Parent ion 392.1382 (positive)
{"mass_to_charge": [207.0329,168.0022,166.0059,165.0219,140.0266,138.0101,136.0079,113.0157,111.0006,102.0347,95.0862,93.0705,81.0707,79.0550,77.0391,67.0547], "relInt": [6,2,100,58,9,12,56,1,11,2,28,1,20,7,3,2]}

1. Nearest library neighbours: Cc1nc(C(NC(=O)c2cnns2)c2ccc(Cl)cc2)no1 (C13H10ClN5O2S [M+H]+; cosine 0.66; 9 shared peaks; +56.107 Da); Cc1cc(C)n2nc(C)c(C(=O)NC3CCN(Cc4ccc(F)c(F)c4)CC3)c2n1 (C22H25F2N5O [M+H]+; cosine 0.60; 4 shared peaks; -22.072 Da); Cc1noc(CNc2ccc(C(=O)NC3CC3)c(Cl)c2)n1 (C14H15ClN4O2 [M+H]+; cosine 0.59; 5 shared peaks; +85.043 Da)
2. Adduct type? [M+H]+
3. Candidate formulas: C18H22FN5S2 (+2.2 ppm), C19H22ClN3O4 (+2.7 ppm), C25H17N3O2 (-2.9 ppm), C17H18FN5O5 (+4.4 ppm); 123 CHNOPSFCl formulas within 10 ppm
4. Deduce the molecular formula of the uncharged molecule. C19H22ClN3O4
5. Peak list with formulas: 166.0059 C8H5ClNO+; 165.0219 C8H6ClN2+; 138.0101 C7H5ClN+; 95.0862 C7H11+; 81.0707 C6H9+
6. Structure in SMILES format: Cc1nc(C(NC(=O)CC2CCC(C(=O)O)CC2)c2ccc(Cl)cc2)no1
7. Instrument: Bruker timsTOF Pro 2
8. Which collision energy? 60 eV
9. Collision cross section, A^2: 194.1
